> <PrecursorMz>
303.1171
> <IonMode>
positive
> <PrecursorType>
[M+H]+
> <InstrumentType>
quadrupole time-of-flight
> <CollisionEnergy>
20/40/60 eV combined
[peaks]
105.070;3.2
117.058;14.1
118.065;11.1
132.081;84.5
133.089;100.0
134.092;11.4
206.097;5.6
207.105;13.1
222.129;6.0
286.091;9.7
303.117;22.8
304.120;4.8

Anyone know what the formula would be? C16H18N2O2S
Any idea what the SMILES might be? Cc1cccc2c1N(Cc1ccccc1S(N)(=O)=O)CC2
